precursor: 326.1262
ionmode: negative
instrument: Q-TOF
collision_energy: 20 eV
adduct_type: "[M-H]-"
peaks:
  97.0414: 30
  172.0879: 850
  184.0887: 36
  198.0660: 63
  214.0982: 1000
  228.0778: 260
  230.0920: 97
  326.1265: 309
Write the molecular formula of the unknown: C16H17N5O3. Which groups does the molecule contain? amide; benzene ring; pyrazole. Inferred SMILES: Cc1noc(COCC(=O)Nc2cc(-c3ccccc3C)n[nH]2)n1.
